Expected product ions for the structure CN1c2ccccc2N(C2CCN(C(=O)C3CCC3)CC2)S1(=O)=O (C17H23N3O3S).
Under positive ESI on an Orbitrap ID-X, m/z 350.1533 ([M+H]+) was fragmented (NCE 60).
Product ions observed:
{55.0539, 100.0} = C4H7+
{56.0492, 16.5} = C3H6N+
{67.0539, 6.3} = C5H7+
{82.0648, 37.0} = C5H8N+
{83.0488, 4.4} = C5H7O+
{84.0804, 66.6} = C5H10N+
{94.0647, 3.0} = C6H8N+
{119.0601, 40.8} = C7H7N2+
{120.0679, 27.9} = C7H8N2+
{121.0758, 4.6} = C7H9N2+
{133.0758, 7.1} = C8H9N2+
{144.0808, 4.2} = C10H10N+
{147.0915, 23.2} = C9H11N2+
{156.0807, 10.7} = C11H10N+
{159.0916, 46.0} = C10H11N2+
{161.1071, 2.9} = C10H13N2+
{170.0965, 4.9} = C12H12N+
{172.0996, 8.9} = C11H12N2+
{175.1232, 12.0} = C11H15N2+
{187.1231, 9.5} = C12H15N2+
